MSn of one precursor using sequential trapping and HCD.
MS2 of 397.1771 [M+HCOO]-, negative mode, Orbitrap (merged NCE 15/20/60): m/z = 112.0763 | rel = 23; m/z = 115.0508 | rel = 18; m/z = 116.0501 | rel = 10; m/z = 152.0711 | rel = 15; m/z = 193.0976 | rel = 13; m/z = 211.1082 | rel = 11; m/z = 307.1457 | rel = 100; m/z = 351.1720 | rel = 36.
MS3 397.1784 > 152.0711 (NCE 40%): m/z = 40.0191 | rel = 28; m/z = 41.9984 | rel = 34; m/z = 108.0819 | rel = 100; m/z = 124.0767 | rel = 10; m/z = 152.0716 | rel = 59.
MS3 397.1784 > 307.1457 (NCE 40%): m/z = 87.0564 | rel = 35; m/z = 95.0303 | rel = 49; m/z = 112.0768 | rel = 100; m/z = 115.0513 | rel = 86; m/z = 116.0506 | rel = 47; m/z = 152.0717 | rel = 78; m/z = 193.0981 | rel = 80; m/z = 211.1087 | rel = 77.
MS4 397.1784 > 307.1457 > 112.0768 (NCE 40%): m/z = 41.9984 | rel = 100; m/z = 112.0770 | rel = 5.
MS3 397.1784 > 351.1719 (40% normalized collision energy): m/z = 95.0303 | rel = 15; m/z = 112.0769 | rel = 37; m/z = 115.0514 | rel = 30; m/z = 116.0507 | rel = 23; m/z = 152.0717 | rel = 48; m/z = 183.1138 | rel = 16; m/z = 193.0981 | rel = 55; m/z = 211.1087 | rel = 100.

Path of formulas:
C19H26FN2O6- -(C11H16FNO4)-> C8H10NO2-
C19H26FN2O6- -(CH2O2)-> C18H24FN2O4-
{"formula": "C18H25FN2O4", "smiles": "CC(O)C(NC(=O)C1CCCC1)C(=O)NCC(O)c1ccccc1F"}
